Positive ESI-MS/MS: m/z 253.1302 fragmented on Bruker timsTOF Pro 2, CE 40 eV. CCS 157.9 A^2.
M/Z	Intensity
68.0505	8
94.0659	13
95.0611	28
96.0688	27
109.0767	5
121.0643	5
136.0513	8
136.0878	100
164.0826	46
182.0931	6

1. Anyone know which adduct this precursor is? [M+H]+
2. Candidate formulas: C8H17FN4O4 (-1.8 ppm), C11H16N4O3 (+2.7 ppm), C6H17ClN8O (+6.1 ppm), C10H20O7 (+8.0 ppm); 11 CHNOPSFCl formulas within 10 ppm
3. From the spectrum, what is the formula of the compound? C11H16N4O3
4. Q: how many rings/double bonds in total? 6
5. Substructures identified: carboxylic acid, amide
6. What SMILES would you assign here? CN(CC(=O)O)C(=O)Cc1nc(C2CC2)nn1C
